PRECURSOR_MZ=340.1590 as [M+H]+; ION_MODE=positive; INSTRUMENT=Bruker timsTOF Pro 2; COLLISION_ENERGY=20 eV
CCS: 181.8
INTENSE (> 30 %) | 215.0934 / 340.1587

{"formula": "C15H19F2N5O2", "smiles": "Cc1cc(C)n(-c2ccc(NC(=O)N(CCO)CC(F)F)cn2)n1"}
